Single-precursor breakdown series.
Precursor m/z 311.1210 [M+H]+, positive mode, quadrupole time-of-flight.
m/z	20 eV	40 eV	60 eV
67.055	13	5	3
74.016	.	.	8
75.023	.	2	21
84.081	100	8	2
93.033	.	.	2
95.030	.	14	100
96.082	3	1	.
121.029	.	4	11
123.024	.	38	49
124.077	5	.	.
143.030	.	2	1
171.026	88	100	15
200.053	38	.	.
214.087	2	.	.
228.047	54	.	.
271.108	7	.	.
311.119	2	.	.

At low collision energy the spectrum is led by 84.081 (C5H10N+); at high energy, 95.030 (C6H4F+) takes over.
fragments	228.047 C10H8F2NO3+, 200.053 C9H8F2NO2+, 171.026 C8H5F2O2+, 123.024 C7H4FO+, 121.029 C7H5O2+, 95.030 C6H4F+, 84.081 C5H10N+, 75.023 C6H3+
formula	C15H16F2N2O3
smiles	O=C(NCC(=O)N1CC2(CC2)C1)c1ccccc1OC(F)F
